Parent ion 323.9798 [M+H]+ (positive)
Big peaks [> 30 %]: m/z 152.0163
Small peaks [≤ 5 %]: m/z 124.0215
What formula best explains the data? C12H10BrN3OS. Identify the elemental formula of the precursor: C12H11BrN3OS+. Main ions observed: 152.0163 C7H6NOS+. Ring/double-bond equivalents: 9. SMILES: O=C(CSc1ccccn1)Nc1ccc(Br)cn1. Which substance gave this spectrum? N-(5-bromo-2-pyridinyl)-2-(2-pyridinylsulfanyl)acetamide. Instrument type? Orbitrap ID-X. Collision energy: NCE 20.
